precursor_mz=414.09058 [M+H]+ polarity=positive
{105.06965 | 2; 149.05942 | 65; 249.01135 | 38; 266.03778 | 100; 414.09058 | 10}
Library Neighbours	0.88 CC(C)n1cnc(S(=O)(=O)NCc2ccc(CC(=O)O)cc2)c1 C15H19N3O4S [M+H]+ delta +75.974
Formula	C22H17ClFNO4
Precursor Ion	C22H18ClFNO4+
Fragments	266.03778 C13H10ClFNO2+; 249.01135 C13H7ClFO2+; 149.05942 C9H9O2+
Class	Benzenoids > Benzene and substituted derivatives > Benzoic acids and derivatives
Groups	carboxylic acid; amide; benzene ring; aryl fluoride; aryl chloride
Smiles	c1(C(C)NC(=O)c2cc(Cl)ccc2Oc2ccc(F)cc2)ccc(C(=O)O)cc1
Instrument	Orbitrap ID-X
Collision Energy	NCE 20
